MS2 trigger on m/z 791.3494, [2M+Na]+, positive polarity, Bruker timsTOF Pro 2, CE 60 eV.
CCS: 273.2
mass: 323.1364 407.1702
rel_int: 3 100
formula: C20H24N4O4
precursor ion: C40H48N8NaO8+
smiles: Cc1noc(C2C(C)OCCN2C(=O)CNC(=O)c2ccc3c(c2)CCC3)n1
